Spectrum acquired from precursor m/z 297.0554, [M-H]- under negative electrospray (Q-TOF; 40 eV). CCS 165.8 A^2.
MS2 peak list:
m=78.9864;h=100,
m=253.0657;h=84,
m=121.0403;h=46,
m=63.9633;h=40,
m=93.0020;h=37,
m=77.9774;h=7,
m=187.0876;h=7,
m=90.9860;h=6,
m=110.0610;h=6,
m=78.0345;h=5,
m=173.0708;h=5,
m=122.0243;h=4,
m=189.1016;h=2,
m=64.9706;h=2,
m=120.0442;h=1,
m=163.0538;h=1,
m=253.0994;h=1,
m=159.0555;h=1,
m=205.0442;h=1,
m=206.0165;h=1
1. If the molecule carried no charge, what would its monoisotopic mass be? 298.0623
2. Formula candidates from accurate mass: C7H13Cl2FN8 (+0.8 ppm), C12H14N2O5S (+1.1 ppm), C10H19O6PS (-4.4 ppm), C12H15ClN4OS (-9.5 ppm); 63 CHNOPSFCl formulas within 10 ppm
3. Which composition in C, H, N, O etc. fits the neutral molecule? C12H14N2O5S
4. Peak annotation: 253.0657 C11H13N2O3S-, 121.0403 C6H5N2O-, 93.0020 C2H5O2S-, 78.9864 CH3O2S-, 63.9633 O2S-
5. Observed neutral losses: CO2 (carbon dioxide) to 253.0657
6. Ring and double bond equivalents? 7
7. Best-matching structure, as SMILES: O=C(NC1CCCS(=O)(=O)C1)c1ccc(C(=O)O)nc1
